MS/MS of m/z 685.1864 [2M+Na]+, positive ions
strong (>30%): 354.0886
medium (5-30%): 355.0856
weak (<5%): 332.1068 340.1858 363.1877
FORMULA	C16H17N3O3S
INSTRUMENT	Bruker timsTOF Pro 2
COLLISION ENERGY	40 eV
CCS	260.6
